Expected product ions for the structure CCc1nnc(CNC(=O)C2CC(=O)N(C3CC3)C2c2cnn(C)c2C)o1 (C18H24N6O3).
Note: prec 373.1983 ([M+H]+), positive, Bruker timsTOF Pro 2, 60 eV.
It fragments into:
         m/z    Rel. Int.
=========================
     77.0385          123
     93.0573          120
     94.0653          651
    104.0496          105
    106.0650          101
    107.0602          130
    109.0764          273
    122.0604          240
    132.0446          158
    133.0764          999
    135.0920          470
    147.0913          121
    149.0712          204
    150.0552          203
    161.0715          689
    164.1186          309
